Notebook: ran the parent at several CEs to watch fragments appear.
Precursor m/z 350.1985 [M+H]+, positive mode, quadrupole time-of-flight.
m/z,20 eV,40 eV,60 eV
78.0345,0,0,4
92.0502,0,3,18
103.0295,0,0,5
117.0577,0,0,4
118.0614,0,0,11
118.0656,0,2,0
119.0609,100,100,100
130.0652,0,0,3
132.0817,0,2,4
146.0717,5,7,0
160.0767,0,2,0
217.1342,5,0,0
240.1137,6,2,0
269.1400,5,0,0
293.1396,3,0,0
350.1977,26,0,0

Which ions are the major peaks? 119.0609 C7H7N2+; 92.0502 C6H6N+
MolecularFormula: C20H23N5O
2D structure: Cn1cc(CNCC2CC(=O)N(C3CC3)C2c2cccnc2)cc1C#N
